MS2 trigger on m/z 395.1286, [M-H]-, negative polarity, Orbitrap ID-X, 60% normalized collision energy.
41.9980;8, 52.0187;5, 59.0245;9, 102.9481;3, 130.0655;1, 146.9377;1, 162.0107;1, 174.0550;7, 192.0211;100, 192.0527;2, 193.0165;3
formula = C21H21ClN4O2
fragments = 59.0245 CH3N2O-; 52.0187 C3H2N-; 41.9980 CNO-
smiles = Cc1cc2cc(CNC(=O)NC3CC(=O)N(c4ccc(Cl)cc4)C3)ccc2[nH]1
